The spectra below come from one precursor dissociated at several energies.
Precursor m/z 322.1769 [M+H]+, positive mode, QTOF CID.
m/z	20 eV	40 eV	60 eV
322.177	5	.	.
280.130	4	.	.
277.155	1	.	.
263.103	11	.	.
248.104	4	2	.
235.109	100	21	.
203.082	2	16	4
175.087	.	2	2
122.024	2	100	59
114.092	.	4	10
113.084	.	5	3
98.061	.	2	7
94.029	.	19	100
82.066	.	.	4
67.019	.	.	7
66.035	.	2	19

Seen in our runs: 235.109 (C12H15N2O3+) tops the low-energy scan, 94.029 (C5H4NO+) tops the high-energy scan.
formula: C16H23N3O4
smiles: COCC1(C(N)=O)CCCN1C(=O)c1ccnc(OC(C)C)c1
name: 2-(methoxymethyl)-1-[2-(propan-2-yloxy)pyridine-4-carbonyl]pyrrolidine-2-carboxamide
